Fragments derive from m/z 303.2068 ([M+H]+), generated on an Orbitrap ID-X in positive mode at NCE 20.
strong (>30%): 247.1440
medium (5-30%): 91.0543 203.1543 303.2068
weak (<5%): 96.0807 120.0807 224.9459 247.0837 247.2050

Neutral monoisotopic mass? 302.1994
Looking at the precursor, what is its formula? C18H27N2O2+
Assigned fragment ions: 247.1440 C14H19N2O2+; 203.1543 C13H19N2+; 91.0543 C7H7+
Can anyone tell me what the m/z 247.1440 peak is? C14H19N2O2+
Composition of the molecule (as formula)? C18H26N2O2
Annotation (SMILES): CC(C)(C)OC(=O)N1CCC2(CN(Cc3ccccc3)C2)C1
